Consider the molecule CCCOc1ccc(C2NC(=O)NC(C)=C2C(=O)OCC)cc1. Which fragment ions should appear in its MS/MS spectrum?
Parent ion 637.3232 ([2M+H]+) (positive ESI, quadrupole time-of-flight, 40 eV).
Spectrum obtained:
319.1657=100
302.1394=26
276.1597=80
273.1240=27
259.1332=26
230.1185=61
190.0875=13
183.0771=11
Ion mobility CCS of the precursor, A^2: 263.8
